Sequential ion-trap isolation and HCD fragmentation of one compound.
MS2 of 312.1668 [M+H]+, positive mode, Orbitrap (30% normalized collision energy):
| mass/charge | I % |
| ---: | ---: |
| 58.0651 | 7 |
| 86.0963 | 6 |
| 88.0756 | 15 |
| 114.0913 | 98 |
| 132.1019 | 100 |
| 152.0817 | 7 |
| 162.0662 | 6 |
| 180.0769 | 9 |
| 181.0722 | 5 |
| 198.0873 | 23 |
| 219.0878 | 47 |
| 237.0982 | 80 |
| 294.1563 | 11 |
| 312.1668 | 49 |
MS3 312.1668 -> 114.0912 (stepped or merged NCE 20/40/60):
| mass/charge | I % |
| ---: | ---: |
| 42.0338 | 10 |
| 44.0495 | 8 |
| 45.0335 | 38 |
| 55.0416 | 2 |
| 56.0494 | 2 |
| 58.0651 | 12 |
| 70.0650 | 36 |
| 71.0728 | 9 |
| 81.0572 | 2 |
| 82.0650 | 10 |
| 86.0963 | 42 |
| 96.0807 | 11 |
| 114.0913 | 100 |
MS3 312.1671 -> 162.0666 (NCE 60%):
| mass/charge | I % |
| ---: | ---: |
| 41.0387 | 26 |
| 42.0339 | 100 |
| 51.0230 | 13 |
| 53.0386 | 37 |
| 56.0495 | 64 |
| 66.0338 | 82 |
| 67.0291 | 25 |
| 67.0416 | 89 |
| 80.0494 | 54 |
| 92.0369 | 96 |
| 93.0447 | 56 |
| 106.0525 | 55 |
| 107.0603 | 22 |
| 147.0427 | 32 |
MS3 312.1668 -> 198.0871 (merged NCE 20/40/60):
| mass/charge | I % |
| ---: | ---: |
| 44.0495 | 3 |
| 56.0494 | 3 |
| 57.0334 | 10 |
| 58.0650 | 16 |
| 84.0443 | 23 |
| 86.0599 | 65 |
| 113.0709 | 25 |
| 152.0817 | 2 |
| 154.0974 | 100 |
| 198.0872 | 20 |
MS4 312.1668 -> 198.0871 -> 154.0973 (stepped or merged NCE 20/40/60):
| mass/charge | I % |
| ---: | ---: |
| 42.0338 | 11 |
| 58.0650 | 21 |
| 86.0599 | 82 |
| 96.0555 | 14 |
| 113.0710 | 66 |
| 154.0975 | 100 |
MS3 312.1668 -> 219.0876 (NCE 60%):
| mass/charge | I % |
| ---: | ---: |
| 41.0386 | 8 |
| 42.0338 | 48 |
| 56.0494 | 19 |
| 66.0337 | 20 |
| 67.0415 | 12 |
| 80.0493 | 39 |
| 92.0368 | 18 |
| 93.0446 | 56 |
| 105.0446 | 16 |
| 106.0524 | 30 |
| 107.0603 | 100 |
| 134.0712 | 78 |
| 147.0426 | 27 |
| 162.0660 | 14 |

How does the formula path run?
C13H22N5O4+ -(C7H10N4O3)-> C6H12NO+
C13H22N5O4+ -(C3H11NO2)-> C10H11N4O2+
- Identify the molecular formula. C13H21N5O4
- Annotation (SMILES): CN(CCO)CC(O)Cn1cnc2c1c(=O)n(C)c(=O)n2C
- Which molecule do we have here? Xanthinol
